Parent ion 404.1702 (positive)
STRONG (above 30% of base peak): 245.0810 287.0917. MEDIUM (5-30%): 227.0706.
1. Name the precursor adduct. [M+NH4]+
2. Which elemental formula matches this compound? C21H22O7
3. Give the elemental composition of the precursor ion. C21H26NO7+
4. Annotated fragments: 287.0917 C16H15O5+, 245.0810 C14H13O4+, 227.0706 C14H11O3+
5. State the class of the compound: Coumarins and derivatives / Pyranocoumarins
6. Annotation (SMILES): CC=C(C)C(=O)OC1c2c(ccc3ccc(=O)oc23)OC(C)(C)C1OC(C)=O
7. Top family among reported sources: Apiaceae
8. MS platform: Orbitrap ID-X
9. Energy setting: 20% (normalized)
